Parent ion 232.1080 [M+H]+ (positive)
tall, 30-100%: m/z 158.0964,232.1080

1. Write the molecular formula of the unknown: C12H13N3O2
2. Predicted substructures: carboxylic acid, benzene ring
3. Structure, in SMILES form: Cc1ccc(-n2nnc(CC(=O)O)c2C)cc1
4. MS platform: Orbitrap ID-X
5. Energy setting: NCE 20
